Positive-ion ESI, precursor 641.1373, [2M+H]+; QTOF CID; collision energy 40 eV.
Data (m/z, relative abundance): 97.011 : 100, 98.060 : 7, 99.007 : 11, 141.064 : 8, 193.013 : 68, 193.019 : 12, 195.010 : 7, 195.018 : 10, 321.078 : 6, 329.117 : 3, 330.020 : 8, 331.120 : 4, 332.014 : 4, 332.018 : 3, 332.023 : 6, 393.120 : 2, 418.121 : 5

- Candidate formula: C15H16N2O2S2
- Substructures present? amide, thiophene
- Compound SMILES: O=C(NCc1ccsc1)C1CC1C(=O)NCc1ccsc1
